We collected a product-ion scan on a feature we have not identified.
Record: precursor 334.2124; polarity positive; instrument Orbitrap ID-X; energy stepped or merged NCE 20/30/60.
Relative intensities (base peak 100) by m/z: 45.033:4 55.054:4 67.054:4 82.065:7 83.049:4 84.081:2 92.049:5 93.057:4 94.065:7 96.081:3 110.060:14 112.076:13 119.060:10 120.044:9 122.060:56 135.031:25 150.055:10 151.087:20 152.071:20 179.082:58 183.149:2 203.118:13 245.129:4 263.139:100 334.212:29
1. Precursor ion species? [M+H]+
2. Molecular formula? C18H27N3O3
3. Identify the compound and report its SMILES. COC(=O)C(c1cccnc1)N1CCC(CO)(NCC2CC2)CC1
